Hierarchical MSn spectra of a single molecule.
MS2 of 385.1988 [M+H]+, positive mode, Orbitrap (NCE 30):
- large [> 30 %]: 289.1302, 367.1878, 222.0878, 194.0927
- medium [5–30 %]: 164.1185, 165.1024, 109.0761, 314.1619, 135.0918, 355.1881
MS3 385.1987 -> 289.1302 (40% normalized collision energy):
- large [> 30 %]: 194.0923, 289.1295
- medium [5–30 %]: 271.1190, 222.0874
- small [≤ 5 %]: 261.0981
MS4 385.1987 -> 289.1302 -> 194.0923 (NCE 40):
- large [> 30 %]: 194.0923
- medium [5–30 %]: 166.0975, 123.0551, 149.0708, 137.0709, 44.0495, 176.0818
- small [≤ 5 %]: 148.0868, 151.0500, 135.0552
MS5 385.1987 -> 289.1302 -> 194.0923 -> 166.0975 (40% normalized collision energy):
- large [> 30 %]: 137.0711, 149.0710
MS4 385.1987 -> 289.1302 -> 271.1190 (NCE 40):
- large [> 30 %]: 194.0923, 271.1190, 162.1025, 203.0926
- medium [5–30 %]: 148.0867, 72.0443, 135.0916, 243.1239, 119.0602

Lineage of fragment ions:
C19H25N6O3+ -(C5H8N2)-> C14H17N4O3+ -(C5H5NO)-> C9H12N3O2+ -(CO)-> C8H12N3O+
C19H25N6O3+ -(C5H8N2)-> C14H17N4O3+ -(H2O)-> C14H15N4O2+
Give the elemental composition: C19H24N6O3
2D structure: O1CCC(NC(=O)c2cc(N3CCNC(=O)C3)ccn2)C1c1cnn(C)c1C
